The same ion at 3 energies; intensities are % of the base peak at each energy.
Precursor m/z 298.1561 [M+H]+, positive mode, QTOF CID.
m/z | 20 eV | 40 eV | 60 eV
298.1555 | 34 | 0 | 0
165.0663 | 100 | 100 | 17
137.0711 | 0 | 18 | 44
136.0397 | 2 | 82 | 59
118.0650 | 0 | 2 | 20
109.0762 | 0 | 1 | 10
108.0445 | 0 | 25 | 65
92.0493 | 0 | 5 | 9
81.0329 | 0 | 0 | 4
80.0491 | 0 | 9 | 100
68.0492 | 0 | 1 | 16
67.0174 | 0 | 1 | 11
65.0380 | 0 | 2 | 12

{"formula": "C17H19N3O2", "smiles": "Cc1nn(C)c(=O)c(C(=O)N2CC(C)c3ccccc32)c1C"}
